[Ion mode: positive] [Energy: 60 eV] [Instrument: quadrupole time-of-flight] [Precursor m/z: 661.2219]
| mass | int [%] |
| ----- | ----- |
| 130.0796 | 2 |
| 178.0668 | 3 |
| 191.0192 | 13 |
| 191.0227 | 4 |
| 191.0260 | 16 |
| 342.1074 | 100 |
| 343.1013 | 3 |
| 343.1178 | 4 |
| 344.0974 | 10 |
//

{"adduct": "[2M+Na]+", "formula": "C16H18FN3OS", "groups": "urea; benzene ring; thiazole; aryl fluoride", "smiles": "C1Cc2ccc(F)cc2CN1C(=O)NC(C)c1ncc(C)s1"}
